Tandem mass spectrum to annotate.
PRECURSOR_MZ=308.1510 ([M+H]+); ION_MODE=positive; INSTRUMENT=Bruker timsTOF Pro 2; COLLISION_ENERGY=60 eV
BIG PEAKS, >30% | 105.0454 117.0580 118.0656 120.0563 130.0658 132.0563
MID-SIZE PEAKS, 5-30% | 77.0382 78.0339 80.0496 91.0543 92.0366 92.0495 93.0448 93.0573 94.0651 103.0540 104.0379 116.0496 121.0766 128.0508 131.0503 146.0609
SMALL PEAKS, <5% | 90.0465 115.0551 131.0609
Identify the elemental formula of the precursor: C17H18N5O+. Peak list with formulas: 132.0563 C7H6N3+, 130.0658 C9H8N+, 118.0656 C8H8N+, 117.0580 C8H7N+, 105.0454 C6H5N2+. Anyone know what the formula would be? C17H17N5O. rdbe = 12. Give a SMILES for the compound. CN1C(=O)CC(CNc2ccncc2C#N)C1c1cccnc1.
